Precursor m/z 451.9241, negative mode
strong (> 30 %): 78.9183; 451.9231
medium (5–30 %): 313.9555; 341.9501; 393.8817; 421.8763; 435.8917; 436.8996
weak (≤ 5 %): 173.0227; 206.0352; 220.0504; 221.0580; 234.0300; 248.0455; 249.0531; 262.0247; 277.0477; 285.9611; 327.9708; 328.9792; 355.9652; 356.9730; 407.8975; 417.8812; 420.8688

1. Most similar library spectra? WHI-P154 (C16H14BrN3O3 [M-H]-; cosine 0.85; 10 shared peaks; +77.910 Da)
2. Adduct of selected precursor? [M-H]-
3. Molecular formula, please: C16H13Br2N3O3
4. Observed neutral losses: CH3 (a methyl radical) to 436.8996
5. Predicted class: Diazanaphthalenes / Benzodiazines
6. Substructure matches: phenol; methoxy; aniline nitrogen; benzene ring; pyrimidine; aryl bromide
7. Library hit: WHI-P97
8. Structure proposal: COc1cc2ncnc(Nc3cc(Br)c(O)c(Br)c3)c2cc1OC
9. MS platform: Orbitrap ID-X
10. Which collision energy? stepped or merged NCE 20/45/60
